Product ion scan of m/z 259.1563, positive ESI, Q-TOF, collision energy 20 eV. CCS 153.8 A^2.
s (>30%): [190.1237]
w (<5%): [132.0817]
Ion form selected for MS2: [M+H]+. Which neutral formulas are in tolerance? C13H23ClN2O (-3.4 ppm), C14H18N4O (+3.7 ppm), C11H22N4OS (-9.3 ppm); 11 CHNOPSFCl formulas within 10 ppm. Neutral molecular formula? C14H18N4O. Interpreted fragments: 190.1237 C12H16NO+. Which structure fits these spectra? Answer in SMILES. CC(Cn1cncn1)NC(=O)CCc1ccccc1. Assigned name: 3-phenyl-N-[1-(1H-1,2,4-triazol-1-yl)propan-2-yl]propanamide.
